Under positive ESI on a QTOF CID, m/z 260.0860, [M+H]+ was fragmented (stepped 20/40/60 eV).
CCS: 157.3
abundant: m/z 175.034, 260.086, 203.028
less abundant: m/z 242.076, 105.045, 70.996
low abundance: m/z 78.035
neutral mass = 259.0779
precursor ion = C13H14N3OS+
neutral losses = H2O (water) to 242.076
formula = C13H13N3OS
smiles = c1ccnc(-c2nc(CC(=O)NCC=C)cs2)c1
